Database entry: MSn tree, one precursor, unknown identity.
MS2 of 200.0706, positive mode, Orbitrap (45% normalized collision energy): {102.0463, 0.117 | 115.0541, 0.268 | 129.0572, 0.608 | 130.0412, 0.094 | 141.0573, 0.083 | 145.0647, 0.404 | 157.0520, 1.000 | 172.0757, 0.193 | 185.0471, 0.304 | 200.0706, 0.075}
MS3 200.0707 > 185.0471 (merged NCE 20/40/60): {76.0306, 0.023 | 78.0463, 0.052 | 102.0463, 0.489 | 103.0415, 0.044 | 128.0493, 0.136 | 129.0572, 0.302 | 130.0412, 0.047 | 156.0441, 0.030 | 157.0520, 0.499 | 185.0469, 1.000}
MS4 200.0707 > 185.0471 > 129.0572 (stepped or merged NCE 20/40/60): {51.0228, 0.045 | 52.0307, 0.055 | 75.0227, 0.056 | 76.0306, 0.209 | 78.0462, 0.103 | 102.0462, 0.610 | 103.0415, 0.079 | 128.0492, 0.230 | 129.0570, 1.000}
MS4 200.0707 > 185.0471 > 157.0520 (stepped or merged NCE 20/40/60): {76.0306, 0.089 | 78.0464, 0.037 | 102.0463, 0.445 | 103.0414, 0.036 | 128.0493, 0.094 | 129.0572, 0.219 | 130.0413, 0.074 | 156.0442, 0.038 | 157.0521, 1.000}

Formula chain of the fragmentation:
C12H10NO2+ -(CH3)-> C11H7NO2+ -(C2O2)-> C9H7N+
C12H10NO2+ -(CH3)-> C11H7NO2+ -(CO)-> C10H7NO+
adduct: [M+H-H2O]+
formula: C12H11NO3
smiles: COc1cccc(-c2c[nH]cc2C(=O)O)c1
